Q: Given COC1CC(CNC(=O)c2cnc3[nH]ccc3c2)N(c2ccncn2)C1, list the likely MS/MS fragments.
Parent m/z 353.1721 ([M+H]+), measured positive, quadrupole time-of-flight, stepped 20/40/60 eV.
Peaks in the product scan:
90.0348 23
117.0455 321 C7H5N2+
120.0564 38 C6H6N3+
137.0593 24
145.0404 786 C8H5N2O+
152.0823 20 C7H10N3O+
160.0875 69 C9H10N3+
192.1142 72 C10H14N3O+
209.1407 31 C10H17N4O+
353.1731 999 C18H21N6O2+
Ion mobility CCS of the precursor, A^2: 189.8
